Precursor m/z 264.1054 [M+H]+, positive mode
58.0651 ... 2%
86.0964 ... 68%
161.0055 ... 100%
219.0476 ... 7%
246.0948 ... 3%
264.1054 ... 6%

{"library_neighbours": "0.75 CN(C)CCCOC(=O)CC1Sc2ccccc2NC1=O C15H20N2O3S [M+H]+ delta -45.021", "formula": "C14H17NO2S", "neutral_losses": "C2H7N (dimethylamine or ethylamine) to 219.0476", "groups": "amide; alcohol; benzene ring; thiophene", "smiles": "CCN(CC(C)O)C(=O)c1ccc2sccc2c1", "instrument": "Orbitrap ID-X", "collision_energy": "20% (normalized)"}
